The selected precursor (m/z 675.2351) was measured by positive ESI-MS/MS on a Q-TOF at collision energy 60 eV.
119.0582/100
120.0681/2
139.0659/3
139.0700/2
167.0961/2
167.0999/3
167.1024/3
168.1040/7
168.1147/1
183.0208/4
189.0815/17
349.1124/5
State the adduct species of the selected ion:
[2M+Na]+
What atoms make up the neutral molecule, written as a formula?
C14H19FN4O2S
Output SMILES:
CCCNc1cccc(F)c1NS(=O)(=O)c1cn(C)c(C)n1
